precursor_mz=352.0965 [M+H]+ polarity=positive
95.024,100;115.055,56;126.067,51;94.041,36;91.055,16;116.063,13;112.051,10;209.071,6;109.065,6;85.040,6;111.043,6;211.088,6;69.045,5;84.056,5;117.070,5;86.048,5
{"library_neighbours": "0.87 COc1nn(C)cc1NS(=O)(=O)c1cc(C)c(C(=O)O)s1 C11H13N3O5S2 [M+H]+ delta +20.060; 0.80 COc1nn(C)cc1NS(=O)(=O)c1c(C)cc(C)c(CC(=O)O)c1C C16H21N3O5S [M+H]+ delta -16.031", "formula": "C15H17N3O5S", "fragments": "126.067 C5H8N3O+; 115.055 C9H7+; 95.024 C4H3N2O+; 94.041 C4H4N3+; 91.055 C7H7+", "groups": "carboxylic acid, methoxy, sulfonamide, benzene ring, pyrazole", "smiles": "COc1nn(C)cc1NS(=O)(=O)c1cc(C(=O)O)cc2c1CCC2", "instrument": "Bruker timsTOF Pro 2", "collision_energy": "60 eV", "ccs": "174.9"}
